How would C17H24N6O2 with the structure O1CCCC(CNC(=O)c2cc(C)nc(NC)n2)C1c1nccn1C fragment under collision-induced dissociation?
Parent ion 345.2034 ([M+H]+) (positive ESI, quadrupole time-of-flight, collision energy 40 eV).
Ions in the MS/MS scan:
95.061=15 C5H7N2+
122.073=45 C6H8N3+
149.108=14 C9H13N2+
150.067=5 C7H8N3O+
161.108=5 C10H13N2+
167.119=100 C9H15N2O+
179.094=18 C8H11N4O+
179.119=41 C10H15N2O+
